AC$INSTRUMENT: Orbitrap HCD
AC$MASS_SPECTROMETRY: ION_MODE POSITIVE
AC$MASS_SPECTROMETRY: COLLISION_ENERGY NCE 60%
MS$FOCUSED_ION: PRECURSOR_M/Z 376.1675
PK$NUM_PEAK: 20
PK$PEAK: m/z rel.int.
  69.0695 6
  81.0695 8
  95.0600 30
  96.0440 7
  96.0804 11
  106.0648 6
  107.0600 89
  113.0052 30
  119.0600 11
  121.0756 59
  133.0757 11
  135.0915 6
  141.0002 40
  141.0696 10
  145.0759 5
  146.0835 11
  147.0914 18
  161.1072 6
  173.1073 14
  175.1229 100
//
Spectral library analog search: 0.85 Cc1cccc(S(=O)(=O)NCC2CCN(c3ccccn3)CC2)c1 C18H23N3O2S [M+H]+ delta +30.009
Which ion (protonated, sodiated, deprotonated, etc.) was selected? [M+H]+
Which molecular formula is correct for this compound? C19H25N3O3S
Key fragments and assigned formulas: 175.1229 C11H15N2+; 141.0002 C6H5O2S+; 121.0756 C7H9N2+; 113.0052 C5H5OS+; 107.0600 C6H7N2+
Structural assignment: CCOc1ccccc1S(=O)(=O)NCC1CCN(c2ccccn2)CC1
